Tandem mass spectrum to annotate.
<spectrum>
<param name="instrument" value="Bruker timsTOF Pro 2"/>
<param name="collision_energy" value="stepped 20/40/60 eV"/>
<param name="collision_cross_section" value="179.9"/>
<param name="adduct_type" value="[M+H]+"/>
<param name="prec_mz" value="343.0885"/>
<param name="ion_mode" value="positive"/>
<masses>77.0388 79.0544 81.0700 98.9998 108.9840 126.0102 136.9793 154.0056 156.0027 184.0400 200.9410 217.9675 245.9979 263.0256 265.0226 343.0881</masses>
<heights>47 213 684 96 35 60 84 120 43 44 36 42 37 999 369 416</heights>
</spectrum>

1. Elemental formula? C15H19ClN2O3S
2. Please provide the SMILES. CN(C)S(=O)(=O)c1cc(C(=O)NC2(C)CC=CC2)ccc1Cl
3. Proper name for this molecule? 4-chloro-3-(dimethylsulfamoyl)-N-(1-methylcyclopent-3-en-1-yl)benzamide
